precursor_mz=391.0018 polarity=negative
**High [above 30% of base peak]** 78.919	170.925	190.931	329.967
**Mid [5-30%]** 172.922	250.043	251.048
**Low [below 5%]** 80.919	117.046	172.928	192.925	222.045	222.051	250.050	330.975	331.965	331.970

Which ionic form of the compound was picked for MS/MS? [M-H]-. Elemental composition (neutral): C16H11BrF2N4O. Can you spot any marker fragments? 78.919 = bromide. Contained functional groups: amide; benzene ring; aryl fluoride; aryl bromide. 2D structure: Fc1cc(Br)cc(F)c1C(=O)Nc1nc(C)nn1-c1ccccc1. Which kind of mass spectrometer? Bruker timsTOF Pro 2. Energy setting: 60 eV. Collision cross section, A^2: 179.2.
